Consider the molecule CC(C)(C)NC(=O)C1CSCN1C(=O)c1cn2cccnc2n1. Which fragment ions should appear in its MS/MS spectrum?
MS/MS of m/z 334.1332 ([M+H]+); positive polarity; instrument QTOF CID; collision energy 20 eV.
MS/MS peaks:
233.050 (100)[C10H9N4OS+] 261.044 (53)[C11H9N4O2S+] 334.134 (21)[C15H20N5O2S+]
146.035 (9)[C7H4N3O+] 278.071 (6)[C11H12N5O2S+] 164.046 (5)
Collision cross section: 177.1
